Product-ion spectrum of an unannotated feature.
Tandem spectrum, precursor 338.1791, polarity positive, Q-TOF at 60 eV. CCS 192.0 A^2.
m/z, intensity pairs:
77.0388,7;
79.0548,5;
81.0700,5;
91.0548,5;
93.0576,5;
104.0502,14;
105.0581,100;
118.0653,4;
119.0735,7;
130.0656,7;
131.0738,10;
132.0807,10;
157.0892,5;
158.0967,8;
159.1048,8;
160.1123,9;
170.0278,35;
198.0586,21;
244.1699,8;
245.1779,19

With [M+H]+ as the ion type, we get M = 338.1791 - 1.0073 = 337.1718.
31 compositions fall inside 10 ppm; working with C18H27NO3S (+2.0 ppm; RDBE 6).
Consistent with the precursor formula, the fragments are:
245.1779 C16H23NO+, loss of C2H5O2S
198.0586 C9H12NO2S+, loss of C9H16O
170.0278 C7H8NO2S+, loss of C11H20O
160.1123 C11H14N+, loss of C7H14O3S
158.0967 C11H12N+, loss of C7H16O3S
132.0807 C9H10N+, loss of C9H18O3S
131.0738 C9H9N+, loss of C9H19O3S
105.0581 C7H7N+, loss of C11H21O3S
104.0502 C7H6N+, loss of C11H22O3S
The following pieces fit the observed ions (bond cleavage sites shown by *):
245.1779 *c1ccc(N2CCC(C3CCOCC3)CC2)cc1
160.1123 *c1ccc(N2CCC(*)CC2)cc1
158.0967 *c1ccc(N2CCC(*)CC2)cc1
Thus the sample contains 1-[4-(ethanesulfonyl)phenyl]-4-(oxan-4-yl)piperidine (C18H27NO3S), drawn as C1CC(C2CCN(c3ccc(S(=O)(=O)CC)cc3)CC2)CCO1.
